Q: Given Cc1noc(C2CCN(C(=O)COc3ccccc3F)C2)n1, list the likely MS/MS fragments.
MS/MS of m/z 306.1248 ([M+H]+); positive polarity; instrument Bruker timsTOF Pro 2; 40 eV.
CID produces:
68.0494:15[C4H6N+] 77.0389:19[C6H5+] 82.0656:21[C5H8N+] 83.0610:8[C4H7N2+] 95.0307:48[C6H4F+] 96.0449:10[C5H6NO+] 97.0452:100[C6H6F+] 98.0599:7[C5H8NO+] 109.0527:14[C6H7NO+] 110.0603:24[C6H8NO+] 111.0558:32[C5H7N2O+] 111.0684:8[C6H9NO+] 124.0389:9[C6H6NO2+] 125.0401:73[C7H6FO+] 125.0711:20[C6H9N2O+] 152.0829:18 154.0981:13 165.0666:10 166.0983:27 195.1012:7
